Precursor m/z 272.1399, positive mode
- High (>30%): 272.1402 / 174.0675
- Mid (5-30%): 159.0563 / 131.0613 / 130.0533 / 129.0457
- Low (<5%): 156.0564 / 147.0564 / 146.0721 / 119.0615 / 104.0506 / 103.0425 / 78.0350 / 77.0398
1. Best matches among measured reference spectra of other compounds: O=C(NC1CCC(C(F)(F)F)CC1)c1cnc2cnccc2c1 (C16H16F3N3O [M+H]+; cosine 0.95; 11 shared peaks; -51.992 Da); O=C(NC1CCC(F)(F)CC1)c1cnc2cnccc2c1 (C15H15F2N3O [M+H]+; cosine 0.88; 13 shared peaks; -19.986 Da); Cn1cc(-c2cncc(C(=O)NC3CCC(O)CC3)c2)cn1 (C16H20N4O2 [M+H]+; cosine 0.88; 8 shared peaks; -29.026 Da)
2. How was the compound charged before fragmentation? [M+H]+
3. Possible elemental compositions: C8H17N9S (-0.5 ppm), C7H19ClFN7O (+1.0 ppm), C15H17N3O2 (+2.0 ppm); 18 CHNOPSFCl formulas within 10 ppm
4. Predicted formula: C15H17N3O2
5. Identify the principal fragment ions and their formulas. 174.0675 C9H8N3O+; 159.0563 C9H7N2O+; 131.0613 C8H7N2+; 130.0533 C8H6N2+; 129.0457 C8H5N2+
6. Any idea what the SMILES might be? O=C(NC1CCC(O)CC1)c1cnc2cnccc2c1
7. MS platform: Bruker timsTOF Pro 2
8. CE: stepped 20/40/60 eV
9. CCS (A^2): 175.2
